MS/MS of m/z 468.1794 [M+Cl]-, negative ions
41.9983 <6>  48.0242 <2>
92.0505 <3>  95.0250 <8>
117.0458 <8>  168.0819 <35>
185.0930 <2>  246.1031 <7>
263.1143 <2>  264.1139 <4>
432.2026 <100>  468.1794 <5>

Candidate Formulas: C19H27F4N5O2 (-0.2 ppm), C21H33F2NO4S (+0.4 ppm), C15H33ClFN5O6 (-0.8 ppm), C24H27N5O3 (-3.2 ppm); 55 CHNOPSFCl formulas within 5 ppm
Formula: C24H27N5O3
Diagnostic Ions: 41.9983 = cyanate
Rdbe: 14
Smiles: O=C(CCCCCCNC(=O)c1cnc(N(c2ccccc2)c2ccccc2)nc1)NO
Instrument: Orbitrap ID-X, MSn scans merged into one pseudo-MS2
Collision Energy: NCE 15/20/40/60 merged
